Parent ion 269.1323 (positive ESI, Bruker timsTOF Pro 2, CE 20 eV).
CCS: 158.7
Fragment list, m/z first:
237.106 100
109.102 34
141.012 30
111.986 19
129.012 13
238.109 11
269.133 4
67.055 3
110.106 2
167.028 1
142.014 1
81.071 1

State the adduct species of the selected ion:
[M+H]+
Which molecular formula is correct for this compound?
C13H20N2O2S
Proposed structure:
CCCC1(COC)CCCN1C(=O)c1cscn1
Which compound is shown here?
4-[2-(methoxymethyl)-2-propylpyrrolidine-1-carbonyl]-1,3-thiazole
